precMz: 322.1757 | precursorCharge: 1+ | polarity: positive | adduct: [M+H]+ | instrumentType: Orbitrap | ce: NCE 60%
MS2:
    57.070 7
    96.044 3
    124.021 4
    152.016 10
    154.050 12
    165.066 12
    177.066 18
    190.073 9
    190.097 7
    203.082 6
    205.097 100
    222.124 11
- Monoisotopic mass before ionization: 321.1689
- Assign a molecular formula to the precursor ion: C16H24N3O4+
- Assign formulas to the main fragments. 222.124 C11H16N3O2+; 205.097 C11H13N2O2+; 190.073 C10H10N2O2+; 177.066 C9H9N2O2+; 165.066 C8H9N2O2+
- Fragment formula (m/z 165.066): C8H9N2O2+
- What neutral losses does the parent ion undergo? C5H8O2 (a Boc group, as isobutene + CO2) to 222.124
- Structurally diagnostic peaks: 57.070 = butyl cation
- Suggest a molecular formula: C16H23N3O4
- Unsaturation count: 7
- What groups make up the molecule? ester, methoxy, carbamate, pyridine, pyrrolidine
- Structure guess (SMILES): COC(=O)c1ccc(N2CCC(NC(=O)OC(C)(C)C)C2)nc1
